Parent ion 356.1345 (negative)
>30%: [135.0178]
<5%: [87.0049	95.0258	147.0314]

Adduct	[M-H]-
Candidate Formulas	C15H18F3N5O2 (+1.4 ppm), C16H23NO8 (-1.7 ppm), C15H21F2N5OS (-4.8 ppm); 66 CHNOPSFCl formulas within 10 ppm
Formula	C15H18F3N5O2
Fragments	147.0314 C6H3N4O-, 135.0178 C4H2F3N2-
Smiles	C1CCCC(NC(=O)Cc2noc(Cn3ccc(C(F)(F)F)n3)n2)C1
Instrument	Bruker timsTOF Pro 2
Collision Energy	40 eV
Ccs	178.5
